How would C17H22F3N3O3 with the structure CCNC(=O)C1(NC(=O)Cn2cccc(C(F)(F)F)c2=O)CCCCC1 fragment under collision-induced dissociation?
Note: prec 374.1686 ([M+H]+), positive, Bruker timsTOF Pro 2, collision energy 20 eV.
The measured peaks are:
98.0969(1.000), 171.1500(0.332), 176.0332(0.038), 204.0275(0.845), 301.1172(0.475), 329.1119(0.195), 374.1701(0.105)
